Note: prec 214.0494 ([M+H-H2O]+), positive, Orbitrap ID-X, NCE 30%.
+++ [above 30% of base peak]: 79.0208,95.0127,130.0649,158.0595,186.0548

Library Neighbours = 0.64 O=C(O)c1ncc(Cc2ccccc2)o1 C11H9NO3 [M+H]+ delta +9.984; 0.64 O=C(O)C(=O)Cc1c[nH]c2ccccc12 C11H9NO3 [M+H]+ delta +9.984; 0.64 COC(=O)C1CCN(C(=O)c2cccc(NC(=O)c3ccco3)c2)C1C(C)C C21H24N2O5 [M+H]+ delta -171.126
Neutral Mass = 231.0532
Formula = C12H9NO4
Fragments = 186.0548 C11H8NO2+; 158.0595 C10H8NO+; 95.0127 C5H3O2+
Smiles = O=C(O)c1cccc(NC(=O)c2ccco2)c1
Name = 3-(furan-2-amido)benzoic acid
